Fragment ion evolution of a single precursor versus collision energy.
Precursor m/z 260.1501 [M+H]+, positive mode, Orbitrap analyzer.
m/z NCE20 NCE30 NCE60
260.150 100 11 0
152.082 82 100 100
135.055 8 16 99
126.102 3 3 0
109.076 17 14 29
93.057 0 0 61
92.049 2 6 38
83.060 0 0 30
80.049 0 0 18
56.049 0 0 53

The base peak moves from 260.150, C13H18N5O+, at the lowest energy to 152.082, C7H10N3O+, at the highest.
1. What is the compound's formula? C13H17N5O
2. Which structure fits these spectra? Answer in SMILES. Cc1nn(C)c(C)c1NC(=O)NCc1cccnc1
